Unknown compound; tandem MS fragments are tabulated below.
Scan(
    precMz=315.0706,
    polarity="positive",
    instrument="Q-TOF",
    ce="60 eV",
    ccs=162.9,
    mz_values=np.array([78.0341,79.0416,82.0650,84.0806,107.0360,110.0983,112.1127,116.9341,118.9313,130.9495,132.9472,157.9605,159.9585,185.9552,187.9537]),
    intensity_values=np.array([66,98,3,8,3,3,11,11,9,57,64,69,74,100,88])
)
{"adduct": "[M+H]+", "neutral_mass": "314.0630", "precursor_ion": "C13H20BrN2O2+", "fragments": "185.9552 C6H5BrNO+, 157.9605 C5H5BrN+, 79.0416 C5H5N+", "diagnostic_ions": "84.0806 = tetrahydropyridinium (piperidine type)", "formula": "C13H19BrN2O2", "rdbe": "5", "groups": "amide; alcohol; piperidine; aryl bromide", "smiles": "CC(O)C1CCCCN1C(=O)c1cc(Br)cn1C"}
